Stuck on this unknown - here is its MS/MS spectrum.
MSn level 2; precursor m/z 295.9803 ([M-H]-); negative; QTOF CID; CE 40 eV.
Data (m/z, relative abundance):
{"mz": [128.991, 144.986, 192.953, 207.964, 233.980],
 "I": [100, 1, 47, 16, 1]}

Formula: C9H9ClFNO5S
2D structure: O=C(O)C(CO)NS(=O)(=O)c1ccc(F)c(Cl)c1
Which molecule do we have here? (2R)-2-(3-chloro-4-fluorobenzenesulfonamido)-3-hydroxypropanoic acid
